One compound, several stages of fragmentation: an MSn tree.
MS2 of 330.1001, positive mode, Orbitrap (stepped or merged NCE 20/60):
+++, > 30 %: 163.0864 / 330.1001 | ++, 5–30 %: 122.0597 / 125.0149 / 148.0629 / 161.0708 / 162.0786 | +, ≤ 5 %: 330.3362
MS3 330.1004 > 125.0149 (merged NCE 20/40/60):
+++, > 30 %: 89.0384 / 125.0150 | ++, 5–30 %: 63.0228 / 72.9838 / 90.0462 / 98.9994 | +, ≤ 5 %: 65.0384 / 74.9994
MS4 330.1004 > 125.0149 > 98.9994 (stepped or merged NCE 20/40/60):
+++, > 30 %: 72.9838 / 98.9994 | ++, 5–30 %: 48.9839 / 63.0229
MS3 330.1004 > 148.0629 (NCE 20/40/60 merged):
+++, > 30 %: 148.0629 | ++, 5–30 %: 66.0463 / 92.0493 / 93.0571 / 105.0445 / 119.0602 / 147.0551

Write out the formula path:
C17H17ClN3O2+ -(C10H11N3O2)-> C7H6Cl+ -(C2H2)-> C5H4Cl+
Q: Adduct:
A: [M+H]+
Q: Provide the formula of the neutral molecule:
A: C17H16ClN3O2
Q: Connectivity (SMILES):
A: Cn1ccc2c(cc(C(=O)NCc3cccc(Cl)c3)n2C)c1=O
Q: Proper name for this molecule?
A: N-[(3-CHLOROPHENYL)METHYL]-1,5-DIMETHYL-4-OXO-1H,4H,5H-PYRROLO[3,2-C]PYRIDINE-2-CARBOXAMIDE
